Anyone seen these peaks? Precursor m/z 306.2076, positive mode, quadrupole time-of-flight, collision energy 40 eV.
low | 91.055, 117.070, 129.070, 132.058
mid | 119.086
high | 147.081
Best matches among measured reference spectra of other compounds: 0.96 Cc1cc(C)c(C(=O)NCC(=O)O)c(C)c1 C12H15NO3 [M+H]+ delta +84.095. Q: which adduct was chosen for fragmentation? [M+H]+. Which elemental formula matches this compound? C18H27NO3. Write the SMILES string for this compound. Cc1ccc2c(c1)CCC(C(=O)NC(C)(C)C(C)(C)CO)O2. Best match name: N-(4-hydroxy-2,3,3-trimethylbutan-2-yl)-6-methyl-3,4-dihydro-2H-1-benzopyran-2-carboxamide.
